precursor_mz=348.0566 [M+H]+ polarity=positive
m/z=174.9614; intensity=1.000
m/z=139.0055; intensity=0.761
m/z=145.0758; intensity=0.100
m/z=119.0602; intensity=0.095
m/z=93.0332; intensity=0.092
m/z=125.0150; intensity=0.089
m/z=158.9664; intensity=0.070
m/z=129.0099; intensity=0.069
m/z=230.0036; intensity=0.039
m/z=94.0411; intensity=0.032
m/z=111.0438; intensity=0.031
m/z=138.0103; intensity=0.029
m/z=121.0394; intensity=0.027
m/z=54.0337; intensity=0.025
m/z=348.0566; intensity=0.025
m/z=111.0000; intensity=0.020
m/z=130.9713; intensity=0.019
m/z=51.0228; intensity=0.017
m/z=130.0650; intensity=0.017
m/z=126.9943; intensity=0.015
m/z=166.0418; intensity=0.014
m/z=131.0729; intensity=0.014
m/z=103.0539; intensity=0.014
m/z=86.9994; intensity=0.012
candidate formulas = C16H14ClN3O2S (-0.6 ppm), C13H12ClF2N3O4 (+2.5 ppm), C13H15ClFN3O3S (-3.9 ppm), C10H18FNO7S2 (-4.5 ppm); 53 CHNOPSFCl formulas within 5 ppm
formula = C16H14ClN3O2S
diagnostic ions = 125.0150 = chlorobenzyl
groups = sulfonamide, benzene ring, imidazole, aryl chloride
smiles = c1cccc2c1ncn2C1CN(S(=O)(=O)c2ccccc2Cl)C1
instrument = Orbitrap ID-X
collision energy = NCE 45%
